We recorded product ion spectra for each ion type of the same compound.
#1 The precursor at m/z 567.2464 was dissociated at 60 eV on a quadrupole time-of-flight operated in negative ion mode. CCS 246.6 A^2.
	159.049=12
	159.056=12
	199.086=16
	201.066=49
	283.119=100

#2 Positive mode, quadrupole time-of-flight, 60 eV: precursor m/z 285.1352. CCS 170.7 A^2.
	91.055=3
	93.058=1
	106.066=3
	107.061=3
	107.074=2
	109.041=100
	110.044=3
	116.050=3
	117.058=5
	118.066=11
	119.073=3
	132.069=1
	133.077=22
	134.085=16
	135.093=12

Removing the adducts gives 284.1268 from 567.2464 as [2M-H]-, 284.1279 from 285.1352 as [M+H]+.
Formula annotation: C15H16N4O2
Give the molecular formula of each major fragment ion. from the [M+H]+ precursor, 135.093 C8H11N2+; 134.085 C8H10N2+; 133.077 C8H9N2+; 118.066 C8H8N+; 109.041 C5H5N2O+
Structure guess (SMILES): [nH]1nc(C)cc1C(=O)Nc1ccc2c(c1)CCN2C(C)=O
